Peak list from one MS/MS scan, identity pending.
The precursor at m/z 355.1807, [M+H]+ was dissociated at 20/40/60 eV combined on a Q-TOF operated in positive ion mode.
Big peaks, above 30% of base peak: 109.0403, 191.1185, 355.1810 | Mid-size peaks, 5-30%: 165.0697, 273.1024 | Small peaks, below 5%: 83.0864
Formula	C16H26N4O3S
Smiles	Cc1cc(C(=O)N2CCC(NS(C)(=O)=O)C2)nn1C1CCCCC1
Name	N-[1-(1-cyclohexyl-5-methyl-1H-pyrazole-3-carbonyl)pyrrolidin-3-yl]methanesulfonamide
